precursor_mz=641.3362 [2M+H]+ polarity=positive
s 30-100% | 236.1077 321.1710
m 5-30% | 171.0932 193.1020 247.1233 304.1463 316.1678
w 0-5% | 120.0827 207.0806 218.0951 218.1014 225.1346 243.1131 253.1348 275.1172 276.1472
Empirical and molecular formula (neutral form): C19H20N4O
Annotated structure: NCc1cccc(CNC(=O)C(c2ccccc2)n2cccn2)c1
Identified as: N-{[3-(aminomethyl)phenyl]methyl}-2-phenyl-2-(1H-pyrazol-1-yl)acetamide
Instrument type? Bruker timsTOF Pro 2
CE: 40 eV
CCS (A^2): 249.8
